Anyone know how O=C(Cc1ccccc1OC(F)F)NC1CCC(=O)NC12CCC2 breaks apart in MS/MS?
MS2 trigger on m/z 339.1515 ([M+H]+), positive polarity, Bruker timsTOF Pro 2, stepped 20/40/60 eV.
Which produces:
82.066 17 C5H8N+ | 94.066 10 C6H8N+ | 109.045 44 C7H6F+
110.061 10 C6H8NO+ | 110.097 11 C7H12N+ | 138.092 100 C8H12NO+
155.118 44 C8H15N2O+ | 157.046 26 C8H7F2O+ | 165.103 9 C9H13N2O+
299.139 97 C17H19N2O3+ | 339.152 41 C17H21F2N2O3+
Ion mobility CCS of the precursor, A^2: 171.2
